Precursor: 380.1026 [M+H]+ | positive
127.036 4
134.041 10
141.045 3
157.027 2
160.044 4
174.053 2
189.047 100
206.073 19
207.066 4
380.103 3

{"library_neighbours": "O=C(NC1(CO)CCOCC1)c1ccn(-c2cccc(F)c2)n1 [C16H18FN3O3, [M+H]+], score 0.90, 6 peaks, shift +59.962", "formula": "C18H13F4N3O2", "smiles": "O=C(NC(CO)c1cc(F)c(F)c(F)c1)c1ccn(-c2ccccc2F)n1", "instrument": "Bruker timsTOF Pro 2", "collision_energy": "stepped 20/40/60 eV", "ccs": "185.1"}
